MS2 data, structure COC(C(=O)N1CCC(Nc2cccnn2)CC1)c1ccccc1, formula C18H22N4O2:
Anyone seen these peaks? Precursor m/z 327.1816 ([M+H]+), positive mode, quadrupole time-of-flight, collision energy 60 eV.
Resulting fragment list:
MZ	77.040	81.047	82.067	91.056	96.057	108.057	118.066	120.057	121.066	134.072	148.088	162.104
RA	0.14	0.08	0.24	1.00	0.18	0.36	0.12	0.08	0.24	0.37	0.34	0.21
annotation	C6H5+	C4H5N2+	C5H8N+	C7H7+	C4H6N3+	C5H6N3+	C8H8N+	C6H6N3+	C8H9O+	C7H8N3+	C8H10N3+	C9H12N3+
Collision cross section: 170.9
